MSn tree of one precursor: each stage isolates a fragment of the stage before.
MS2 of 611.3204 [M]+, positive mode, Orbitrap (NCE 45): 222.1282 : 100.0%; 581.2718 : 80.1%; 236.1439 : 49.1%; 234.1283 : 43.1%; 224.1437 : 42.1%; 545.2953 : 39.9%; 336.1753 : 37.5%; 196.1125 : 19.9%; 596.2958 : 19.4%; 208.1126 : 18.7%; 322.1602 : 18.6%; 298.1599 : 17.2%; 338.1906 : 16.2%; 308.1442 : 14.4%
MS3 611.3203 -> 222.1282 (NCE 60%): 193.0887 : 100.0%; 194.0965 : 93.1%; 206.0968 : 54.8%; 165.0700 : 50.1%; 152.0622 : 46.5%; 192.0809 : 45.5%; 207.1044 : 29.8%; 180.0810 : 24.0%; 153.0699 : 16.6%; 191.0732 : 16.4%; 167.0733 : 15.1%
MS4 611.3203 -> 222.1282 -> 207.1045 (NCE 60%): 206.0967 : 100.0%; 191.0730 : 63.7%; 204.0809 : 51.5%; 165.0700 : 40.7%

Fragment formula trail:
C42H44ClN2+ -(C26H28ClN)-> C16H16N+ -(CH3)-> C15H13N+
FORMULA	C42H44ClN2+
SMILES	CCN1C(=CC=C2CCCC(C=CC3=[N+](CC)c4ccc5ccccc5c4C3(C)C)=C2Cl)C(C)(C)c2c1ccc1ccccc21
